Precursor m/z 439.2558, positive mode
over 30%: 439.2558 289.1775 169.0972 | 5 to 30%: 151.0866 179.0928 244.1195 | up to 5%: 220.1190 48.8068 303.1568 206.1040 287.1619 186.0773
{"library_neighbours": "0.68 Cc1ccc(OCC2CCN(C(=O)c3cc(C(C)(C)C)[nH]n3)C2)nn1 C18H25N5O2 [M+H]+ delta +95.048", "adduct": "[M+H]+", "candidate_formulas": "C14H31F5N8O2 (-1.1 ppm), C22H30N8O2 (-1.5 ppm), C16H35ClF4N6O (-2.7 ppm), C19H31FN8O3 (-4.1 ppm); 46 CHNOPSFCl formulas within 5 ppm", "formula": "C22H30N8O2", "groups": "amide; methoxy; pyrrolidine; imidazole; pyrazole; pyrimidine", "smiles": "COCCn1cnc2c(N3CC4CN(C(=O)c5cc(C(C)(C)C)[nH]n5)CC4C3)ncnc21", "instrument": "Orbitrap ID-X", "collision_energy": "merged NCE 20/45/60"}
